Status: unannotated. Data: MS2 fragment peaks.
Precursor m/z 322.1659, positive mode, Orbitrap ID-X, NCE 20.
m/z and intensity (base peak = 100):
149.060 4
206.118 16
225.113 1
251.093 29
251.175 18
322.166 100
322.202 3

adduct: [M+H]+
precursor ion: C18H20N5O+
formula: C18H19N5O
rdbe: 12
smiles: O=C(NCc1ccc(-n2cnc3ccccc32)nc1)NC1CCC1
name: 1-{[6-(1H-1,3-benzodiazol-1-yl)pyridin-3-yl]methyl}-3-cyclobutylurea
